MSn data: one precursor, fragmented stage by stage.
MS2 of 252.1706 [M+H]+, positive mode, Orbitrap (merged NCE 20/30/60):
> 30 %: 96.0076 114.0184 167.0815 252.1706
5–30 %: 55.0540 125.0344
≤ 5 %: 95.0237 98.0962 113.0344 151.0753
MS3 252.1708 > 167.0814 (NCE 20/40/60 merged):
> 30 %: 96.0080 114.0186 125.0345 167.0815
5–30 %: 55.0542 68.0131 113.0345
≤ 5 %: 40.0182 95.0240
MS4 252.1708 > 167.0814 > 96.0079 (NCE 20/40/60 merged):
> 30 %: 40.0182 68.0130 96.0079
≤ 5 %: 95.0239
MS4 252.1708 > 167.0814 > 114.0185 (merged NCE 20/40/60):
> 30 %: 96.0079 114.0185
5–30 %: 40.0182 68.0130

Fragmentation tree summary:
C13H22N3O2+ -(C5H11N)-> C8H11N2O2+ -(C4H9N)-> C4H2NO2+
Neutral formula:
C13H21N3O2
Tentative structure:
CC(CNC(=O)c1cocn1)CN1CCCCC1
